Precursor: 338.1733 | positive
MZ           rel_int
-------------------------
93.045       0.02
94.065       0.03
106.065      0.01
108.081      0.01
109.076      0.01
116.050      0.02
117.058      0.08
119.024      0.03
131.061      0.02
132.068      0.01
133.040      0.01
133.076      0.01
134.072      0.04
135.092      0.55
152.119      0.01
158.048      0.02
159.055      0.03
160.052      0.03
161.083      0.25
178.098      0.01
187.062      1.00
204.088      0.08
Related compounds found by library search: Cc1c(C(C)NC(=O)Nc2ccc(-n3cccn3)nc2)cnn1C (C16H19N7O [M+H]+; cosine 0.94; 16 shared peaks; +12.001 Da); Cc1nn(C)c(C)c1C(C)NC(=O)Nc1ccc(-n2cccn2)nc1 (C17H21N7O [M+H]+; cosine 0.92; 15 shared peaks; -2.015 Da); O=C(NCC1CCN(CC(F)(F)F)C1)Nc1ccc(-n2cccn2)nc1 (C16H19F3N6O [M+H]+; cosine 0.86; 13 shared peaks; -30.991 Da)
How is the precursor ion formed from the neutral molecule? [M+H]+
Neutral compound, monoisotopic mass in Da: 337.1651
What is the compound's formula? C17H19N7O
Assigned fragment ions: 187.062 C9H7N4O+, 161.083 C8H9N4+, 135.092 C8H11N2+
Assigned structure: Cn1ncc2c1CCCC2NC(=O)Nc1ccc(-n2cccn2)nc1
Which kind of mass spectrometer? Bruker timsTOF Pro 2
Energy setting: 40 eV
CCS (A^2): 185.8
